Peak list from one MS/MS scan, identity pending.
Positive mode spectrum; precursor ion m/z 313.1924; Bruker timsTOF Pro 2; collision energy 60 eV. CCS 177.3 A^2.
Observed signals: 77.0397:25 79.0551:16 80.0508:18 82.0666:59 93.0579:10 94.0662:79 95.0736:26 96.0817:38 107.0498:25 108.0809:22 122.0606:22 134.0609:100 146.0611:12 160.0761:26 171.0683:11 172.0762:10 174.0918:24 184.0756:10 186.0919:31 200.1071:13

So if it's [M+H]+, the molecule itself is 313.1924 - 1.0073 = 312.1851 Da.
Got 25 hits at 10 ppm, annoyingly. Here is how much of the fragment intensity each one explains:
C16H25FN2O3 +0.6 ppm, 78%
C12H24N8S +2.1 ppm, 79%
C19H24N2O2 +4.3 ppm, 100%
C14H25ClN6 +7.1 ppm, 96%
C12H21FN8O +9.3 ppm, 91%
Assigned: C19H24N2O2; ppm error +4.3; rings + double bonds 9.
Working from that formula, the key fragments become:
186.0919 C12H12NO+, loss of C7H13NO
160.0761 C10H10NO+, loss of C9H15NO
134.0609 C8H8NO+, loss of C11H17NO
107.0498 C7H7O+, loss of C12H18N2O
96.0817 C6H10N+, loss of C13H15NO2
95.0736 C6H9N+, loss of C13H16NO2
94.0662 C6H8N+, loss of C13H17NO2
82.0666 C5H8N+, loss of C14H17NO2
77.0397 C6H5+, loss of C13H20N2O2; phenyl
Result: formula C19H24N2O2, SMILES Cc1cccc2nc(C3CCN(CC4=CCCOC4)CC3)oc12
